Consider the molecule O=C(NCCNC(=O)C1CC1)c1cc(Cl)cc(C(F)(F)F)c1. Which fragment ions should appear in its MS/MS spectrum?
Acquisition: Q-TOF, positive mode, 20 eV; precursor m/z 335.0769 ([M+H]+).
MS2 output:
267.051 100 C10H11ClF3N2O+
250.025 70 C10H8ClF3NO+
249.041 66 C10H9ClF3N2+
335.078 61 C14H15ClF3N2O2+
112.076 12 C6H10NO+
111.092 11 C6H11N2+
317.067 5 C14H13ClF3N2O+
69.034 2 C4H5O+
Collision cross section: 179.2
